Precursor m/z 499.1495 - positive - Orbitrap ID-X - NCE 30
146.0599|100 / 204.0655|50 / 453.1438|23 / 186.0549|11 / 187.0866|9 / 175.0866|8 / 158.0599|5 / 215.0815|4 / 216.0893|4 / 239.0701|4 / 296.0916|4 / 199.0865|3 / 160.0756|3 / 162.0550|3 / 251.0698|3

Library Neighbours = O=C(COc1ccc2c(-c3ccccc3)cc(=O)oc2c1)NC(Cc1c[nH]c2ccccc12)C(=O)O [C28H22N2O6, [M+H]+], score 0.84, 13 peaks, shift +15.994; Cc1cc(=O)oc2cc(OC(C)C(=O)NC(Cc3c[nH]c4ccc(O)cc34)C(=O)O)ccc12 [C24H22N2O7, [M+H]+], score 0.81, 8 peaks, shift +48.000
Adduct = [M+H]+
Candidate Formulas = C19H34Cl2F2O6S (+0.2 ppm), C28H22N2O7 (-1.0 ppm), C19H24F2N8O2S2 (-1.9 ppm), C20H29ClF2N2O6S (+3.9 ppm), C31H21F3O3 (-4.1 ppm); 225 CHNOPSFCl formulas within 5 ppm
Formula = C28H22N2O7
Neutral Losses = CH2O2 (formic acid (or H2O + CO)) to 453.1438
Class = Neoflavonoids / Neoflavones
Smiles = O=C(COc1ccc2c(-c3ccccc3)cc(=O)oc2c1)NC(Cc1c[nH]c2ccc(O)cc12)C(=O)O
Name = EiM07-29406
